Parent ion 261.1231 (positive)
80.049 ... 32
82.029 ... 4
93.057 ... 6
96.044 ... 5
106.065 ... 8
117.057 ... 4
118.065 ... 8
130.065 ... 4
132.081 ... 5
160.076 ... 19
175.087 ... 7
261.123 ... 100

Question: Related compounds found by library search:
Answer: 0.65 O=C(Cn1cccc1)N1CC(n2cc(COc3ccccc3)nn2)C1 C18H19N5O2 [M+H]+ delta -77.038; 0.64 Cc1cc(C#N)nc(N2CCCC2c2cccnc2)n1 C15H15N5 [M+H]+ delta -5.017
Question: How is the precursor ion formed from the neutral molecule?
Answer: [M+H]+
Question: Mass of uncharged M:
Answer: 260.1161
Question: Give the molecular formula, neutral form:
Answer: C14H16N2O3
Question: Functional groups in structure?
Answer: carboxylic acid, lactam, pyridine
Question: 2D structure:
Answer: O=C(O)C1CCC(=O)N(C2CC2)C1c1ccncc1
Question: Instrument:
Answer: Orbitrap ID-X
Question: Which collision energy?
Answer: NCE 20/45/60 merged
